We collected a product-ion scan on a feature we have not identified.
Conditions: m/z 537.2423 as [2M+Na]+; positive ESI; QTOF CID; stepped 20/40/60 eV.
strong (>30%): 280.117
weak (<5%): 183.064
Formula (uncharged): C12H19NO5. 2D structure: O=C(O)C1CCCN1C(=O)COCC1CCCO1. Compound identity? 1-{2-[(oxolan-2-yl)methoxy]acetyl}pyrrolidine-2-carboxylic acid.
